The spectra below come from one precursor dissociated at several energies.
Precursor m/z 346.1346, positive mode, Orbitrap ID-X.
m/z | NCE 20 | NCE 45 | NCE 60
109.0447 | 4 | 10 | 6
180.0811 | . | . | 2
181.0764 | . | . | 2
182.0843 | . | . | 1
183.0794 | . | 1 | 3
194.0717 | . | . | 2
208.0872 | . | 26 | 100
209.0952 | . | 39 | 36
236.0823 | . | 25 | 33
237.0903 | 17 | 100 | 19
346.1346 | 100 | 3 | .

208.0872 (C13H10N3+) becomes the base peak at high energy, while 346.1346 (C21H17FN3O+) holds that role at low energy.
adduct: [M+H]+
fragments: 237.0903 C14H11N3O+; 236.0823 C14H10N3O+; 208.0872 C13H10N3+; 109.0447 C7H6F+
formula: C21H16FN3O
smiles: Fc1ccc(COc2cccc(-c3[nH]ncc3-c3ccncc3)c2)cc1
name: LolCDE-IN-1
